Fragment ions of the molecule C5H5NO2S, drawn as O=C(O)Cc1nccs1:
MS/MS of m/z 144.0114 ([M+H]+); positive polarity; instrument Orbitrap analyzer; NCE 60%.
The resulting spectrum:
44.9792 9%
54.0336 65%
57.9869 16%
69.9743 2%
70.9947 2%
98.0056 100% "C4H4NS+"
99.0134 4% "C4H5NS+"
116.0162 25% "C4H6NOS+"
